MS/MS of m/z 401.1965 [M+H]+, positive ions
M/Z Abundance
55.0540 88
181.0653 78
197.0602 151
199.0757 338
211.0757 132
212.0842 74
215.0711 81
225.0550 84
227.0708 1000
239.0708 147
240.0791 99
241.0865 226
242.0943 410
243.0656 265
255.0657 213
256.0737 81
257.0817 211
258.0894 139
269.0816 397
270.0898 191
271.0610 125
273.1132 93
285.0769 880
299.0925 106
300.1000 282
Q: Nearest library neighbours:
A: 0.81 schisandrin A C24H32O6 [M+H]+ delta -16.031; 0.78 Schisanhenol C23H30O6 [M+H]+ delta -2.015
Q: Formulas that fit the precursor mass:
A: C14H22F2N10O2 (-0.8 ppm), C23H28O6 (+1.6 ppm), C13H26F2N6O6 (+2.6 ppm), C15H33ClN4O4S (-4.7 ppm), C18H28F4O5 (+4.8 ppm); 54 CHNOPSFCl formulas within 5 ppm
Q: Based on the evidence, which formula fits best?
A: C23H28O6
Q: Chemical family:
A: Phenylpropanoids and polyketides > Tannins > Hydrolyzable tannins
Q: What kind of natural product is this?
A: Shikimates and Phenylpropanoids; Lignans; Dibenzocyclooctadienes lignans
Q: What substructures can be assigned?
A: methoxy; benzene ring
Q: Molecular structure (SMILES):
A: COc1cc2c(c(OC)c1OC)-c1c(cc3c(c1OC)OCO3)CC(C)C(C)C2
Q: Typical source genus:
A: Schisandra
Q: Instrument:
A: Orbitrap ID-X
Q: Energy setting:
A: NCE 60%
